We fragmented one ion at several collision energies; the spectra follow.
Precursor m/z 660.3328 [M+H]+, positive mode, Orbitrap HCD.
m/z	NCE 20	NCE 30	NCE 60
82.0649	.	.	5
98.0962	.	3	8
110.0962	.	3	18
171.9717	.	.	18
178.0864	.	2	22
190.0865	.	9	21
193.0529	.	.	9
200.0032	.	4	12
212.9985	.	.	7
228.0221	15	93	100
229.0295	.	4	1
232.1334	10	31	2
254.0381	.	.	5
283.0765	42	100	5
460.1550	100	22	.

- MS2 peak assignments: 460.1550 C24H28Cl2N3O2+; 283.0765 C14H17Cl2N2+; 232.1334 C14H18NO2+; 200.0032 C9H8Cl2N+; 190.0865 C11H12NO2+; 178.0864 C10H12NO2+; 171.9717 C7H4Cl2N+; 110.0962 C7H12N+
- Molecular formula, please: C36H51Cl2N3O4
- Which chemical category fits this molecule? Organoheterocyclic compounds > Diazinanes > Piperazines
- Give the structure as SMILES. CCCCCCCCCCCC(=O)OCN1C(=O)CCc2ccc(OCCCCN3CCN(c4cccc(Cl)c4Cl)CC3)cc21
- What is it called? Aripiprazole lauroxil
